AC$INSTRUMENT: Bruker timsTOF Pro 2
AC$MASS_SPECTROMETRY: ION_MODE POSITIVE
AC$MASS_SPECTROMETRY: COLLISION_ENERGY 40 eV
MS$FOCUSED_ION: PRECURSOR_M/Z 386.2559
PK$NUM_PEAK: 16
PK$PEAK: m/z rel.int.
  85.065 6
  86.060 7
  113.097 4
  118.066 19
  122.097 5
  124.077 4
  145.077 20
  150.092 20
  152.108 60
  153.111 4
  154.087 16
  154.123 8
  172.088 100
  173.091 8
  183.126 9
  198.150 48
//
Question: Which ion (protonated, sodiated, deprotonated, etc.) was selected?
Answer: [M+H]+
Question: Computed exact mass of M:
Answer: 385.2478
Question: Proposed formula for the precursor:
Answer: C21H32N5O2+
Question: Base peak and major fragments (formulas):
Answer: 198.150 C11H20NO2+; 172.088 C10H10N3+; 152.108 C9H14NO+; 150.092 C9H12NO+; 145.077 C9H9N2+
Question: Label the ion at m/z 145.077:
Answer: C9H9N2+
Question: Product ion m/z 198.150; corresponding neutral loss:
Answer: C10H12N4
Question: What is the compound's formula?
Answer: C21H31N5O2
Question: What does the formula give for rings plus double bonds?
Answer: 9
Question: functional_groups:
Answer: secondary amine, tertiary amine, benzene ring, morpholine
Question: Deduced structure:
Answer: C1C(OCC)CC1(CNCc1ccc(-n2cncn2)c(C)c1)N1CCOCC1
